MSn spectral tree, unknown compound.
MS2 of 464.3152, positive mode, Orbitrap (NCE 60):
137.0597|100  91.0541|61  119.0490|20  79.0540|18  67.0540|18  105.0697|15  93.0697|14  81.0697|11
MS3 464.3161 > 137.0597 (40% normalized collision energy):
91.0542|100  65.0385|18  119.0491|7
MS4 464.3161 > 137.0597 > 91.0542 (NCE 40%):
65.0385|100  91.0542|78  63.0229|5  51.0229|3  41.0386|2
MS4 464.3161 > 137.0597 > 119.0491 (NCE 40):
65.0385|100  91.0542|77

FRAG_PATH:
C30H42NO3+ -(C22H33NO)-> C8H9O2+ -(CH2O2)-> C7H7+
C30H42NO3+ -(C22H33NO)-> C8H9O2+ -(H2O)-> C8H7O+
Anyone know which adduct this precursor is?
[M+H]+
Top-ranked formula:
C30H41NO3
Structure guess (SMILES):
CCC=CCC=CCC=CCC=CCC=CCC=CCCC(=O)NCCc1ccc(O)c(O)c1
What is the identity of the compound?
dopamine-C22:6
